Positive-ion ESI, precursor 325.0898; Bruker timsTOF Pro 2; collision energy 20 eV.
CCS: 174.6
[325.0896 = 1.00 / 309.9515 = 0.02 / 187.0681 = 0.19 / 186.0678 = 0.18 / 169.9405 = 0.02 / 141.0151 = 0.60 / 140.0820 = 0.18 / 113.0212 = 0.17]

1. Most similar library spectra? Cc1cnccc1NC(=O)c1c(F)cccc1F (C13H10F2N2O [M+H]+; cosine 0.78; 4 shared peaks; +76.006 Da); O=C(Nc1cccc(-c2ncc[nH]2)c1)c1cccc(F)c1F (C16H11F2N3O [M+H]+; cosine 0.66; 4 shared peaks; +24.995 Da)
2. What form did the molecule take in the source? [M+H]+
3. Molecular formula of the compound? C17H10F2N4O
4. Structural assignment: N#Cc1ccc(-n2nccc2NC(=O)c2ccc(F)cc2F)cc1
